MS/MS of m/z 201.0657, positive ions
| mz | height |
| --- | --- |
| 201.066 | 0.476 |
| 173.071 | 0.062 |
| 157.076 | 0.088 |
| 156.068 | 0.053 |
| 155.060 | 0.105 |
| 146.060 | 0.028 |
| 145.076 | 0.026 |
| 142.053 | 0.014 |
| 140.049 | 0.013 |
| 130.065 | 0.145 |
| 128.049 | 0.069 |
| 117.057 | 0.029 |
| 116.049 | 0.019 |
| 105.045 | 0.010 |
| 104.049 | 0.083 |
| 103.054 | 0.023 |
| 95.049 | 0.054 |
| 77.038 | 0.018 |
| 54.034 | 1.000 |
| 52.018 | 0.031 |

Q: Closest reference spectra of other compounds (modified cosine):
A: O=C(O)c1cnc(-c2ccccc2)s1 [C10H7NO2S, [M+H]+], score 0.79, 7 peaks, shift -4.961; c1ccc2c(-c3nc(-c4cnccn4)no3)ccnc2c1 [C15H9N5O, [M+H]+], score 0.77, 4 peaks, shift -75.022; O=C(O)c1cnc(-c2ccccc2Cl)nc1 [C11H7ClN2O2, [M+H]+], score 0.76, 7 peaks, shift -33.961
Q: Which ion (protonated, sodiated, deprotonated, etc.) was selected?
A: [M+H]+
Q: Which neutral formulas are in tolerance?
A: C11H8N2O2 (-0.8 ppm), C8H12ClF3 (+2.3 ppm), C6H9ClN6 (+3.5 ppm)
Q: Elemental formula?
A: C11H8N2O2
Q: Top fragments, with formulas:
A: 173.071 C10H9N2O+, 157.076 C10H9N2+, 156.068 C10H8N2+, 155.060 C10H7N2+
Q: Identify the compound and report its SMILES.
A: O=C(O)c1cnnc(-c2ccccc2)c1
Q: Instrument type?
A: Orbitrap ID-X
Q: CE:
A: 45% (normalized)
